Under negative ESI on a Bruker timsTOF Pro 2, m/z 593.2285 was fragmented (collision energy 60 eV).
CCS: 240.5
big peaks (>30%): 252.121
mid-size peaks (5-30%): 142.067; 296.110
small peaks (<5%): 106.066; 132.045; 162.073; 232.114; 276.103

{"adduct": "[2M-H]-", "formula": "C15H17F2NO3", "groups": "carboxylic acid; amide; benzene ring", "smiles": "Cc1ccc(NC(=O)C2CCC(F)(F)CC2)cc1C(=O)O"}
